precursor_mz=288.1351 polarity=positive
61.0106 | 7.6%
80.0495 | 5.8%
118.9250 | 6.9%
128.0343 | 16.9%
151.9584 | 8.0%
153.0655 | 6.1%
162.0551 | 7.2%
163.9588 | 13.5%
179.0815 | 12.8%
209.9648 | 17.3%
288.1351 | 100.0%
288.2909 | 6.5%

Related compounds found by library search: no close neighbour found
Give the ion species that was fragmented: [M+H-H2O]+
What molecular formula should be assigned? C15H19N3O4
Canonical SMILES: N1(C(=O)c2cc(C)on2)CCN(CC(O)c2ccco2)CC1
Which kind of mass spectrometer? Orbitrap ID-X
Collision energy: NCE 20/45/60 merged
